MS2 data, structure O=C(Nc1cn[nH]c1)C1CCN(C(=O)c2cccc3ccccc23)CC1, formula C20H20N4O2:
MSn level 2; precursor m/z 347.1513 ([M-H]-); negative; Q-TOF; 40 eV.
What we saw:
mz[108.0207]=100 <C4H2N3O->, mz[127.0551]=91 <C10H7->, mz[176.0827]=69 <C9H10N3O->, mz[170.0614]=39 <C11H8NO->,
mz[347.1534]=15 <C20H19N4O2->, mz[238.1232]=11 <C16H16NO->, mz[82.0408]=6 <C3H4N3->, mz[264.1036]=6 <C17H14NO2->
